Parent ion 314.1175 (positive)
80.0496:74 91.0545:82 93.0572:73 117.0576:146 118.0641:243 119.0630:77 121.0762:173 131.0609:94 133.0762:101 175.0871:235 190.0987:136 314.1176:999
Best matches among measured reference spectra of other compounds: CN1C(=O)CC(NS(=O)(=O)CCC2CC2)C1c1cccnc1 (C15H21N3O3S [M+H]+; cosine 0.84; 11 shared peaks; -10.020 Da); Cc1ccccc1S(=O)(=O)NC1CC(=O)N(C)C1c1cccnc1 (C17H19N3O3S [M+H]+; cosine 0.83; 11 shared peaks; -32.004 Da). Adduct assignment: [M+H]+. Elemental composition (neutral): C13H19N3O4S. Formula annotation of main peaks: 190.0987 C10H12N3O+; 175.0871 C10H11N2O+; 121.0762 C7H9N2+; 118.0641 C8H8N+; 117.0576 C8H7N+. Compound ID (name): rac-2-methoxy-N-[(2R,3S)-1-methyl-5-oxo-2-(pyridin-3-yl)pyrrolidin-3-yl]ethane-1-sulfonamide. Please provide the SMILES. c1ncccc1C1C(NS(=O)(=O)CCOC)CC(=O)N1C. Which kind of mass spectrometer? Bruker timsTOF Pro 2. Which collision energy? stepped 20/40/60 eV. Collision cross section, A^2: 172.1.
